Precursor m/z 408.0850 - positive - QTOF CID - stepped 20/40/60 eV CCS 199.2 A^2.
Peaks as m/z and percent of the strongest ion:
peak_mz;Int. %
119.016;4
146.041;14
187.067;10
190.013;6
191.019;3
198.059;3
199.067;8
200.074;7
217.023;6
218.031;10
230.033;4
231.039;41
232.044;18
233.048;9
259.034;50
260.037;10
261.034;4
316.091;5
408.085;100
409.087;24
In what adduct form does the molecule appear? [M+H]+
Neutral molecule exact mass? 407.0774
What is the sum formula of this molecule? C18H18FN3O3S2
Major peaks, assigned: 316.091 C16H15FN3OS+, 259.034 C13H8FN2OS+, 231.039 C12H8FN2S+, 217.023 C11H6FN2S+, 119.016 C4H7O2S+
From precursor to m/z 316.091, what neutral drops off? C2H4O2S
Translate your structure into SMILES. Cc1nn(-c2ccc(F)cc2)c2sc(C(=O)N(C)C3CCS(=O)(=O)C3)cc12
What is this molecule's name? N-(1,1-dioxo-1lambda6-thiolan-3-yl)-1-(4-fluorophenyl)-N,3-dimethyl-1H-thieno[2,3-c]pyrazole-5-carboxamide
